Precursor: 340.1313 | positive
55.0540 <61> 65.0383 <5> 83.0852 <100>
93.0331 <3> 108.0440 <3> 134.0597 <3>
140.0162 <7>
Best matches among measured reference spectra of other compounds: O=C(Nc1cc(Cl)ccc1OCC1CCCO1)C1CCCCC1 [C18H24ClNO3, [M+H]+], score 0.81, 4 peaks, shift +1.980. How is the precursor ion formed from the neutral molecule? [M+H]+. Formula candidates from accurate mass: C10H21F4N3O3S (+0.1 ppm), C15H21N3O4S (-3.7 ppm), C11H23ClN5O3P (+3.9 ppm); 29 CHNOPSFCl formulas within 5 ppm. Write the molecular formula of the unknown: C15H21N3O4S. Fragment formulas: 140.0162 C6H6NOS+; 83.0852 C6H11+; 55.0540 C4H7+. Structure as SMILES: CC(=O)Nc1ccc(S(=O)(=O)NNC(=O)C2CCCCC2)cc1. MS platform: Orbitrap ID-X. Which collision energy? NCE 60%.
